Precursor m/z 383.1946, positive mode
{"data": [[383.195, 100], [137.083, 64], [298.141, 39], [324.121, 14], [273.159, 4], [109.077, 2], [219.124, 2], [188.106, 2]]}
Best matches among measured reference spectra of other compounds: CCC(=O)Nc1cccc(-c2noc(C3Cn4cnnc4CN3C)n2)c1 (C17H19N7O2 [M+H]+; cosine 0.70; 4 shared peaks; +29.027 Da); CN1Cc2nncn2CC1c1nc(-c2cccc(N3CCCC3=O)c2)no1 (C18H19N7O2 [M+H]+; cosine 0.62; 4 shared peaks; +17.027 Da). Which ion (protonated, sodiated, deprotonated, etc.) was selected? [M+H]+. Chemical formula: C18H22N8O2. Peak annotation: 324.121 C15H14N7O2+, 298.141 C14H16N7O+, 137.083 C6H9N4+. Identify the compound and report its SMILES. CC(C)NC(=O)Nc1ccc(-c2noc(C3Cn4cnnc4CN3C)n2)cc1. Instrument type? Bruker timsTOF Pro 2. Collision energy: 20 eV. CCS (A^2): 206.0.
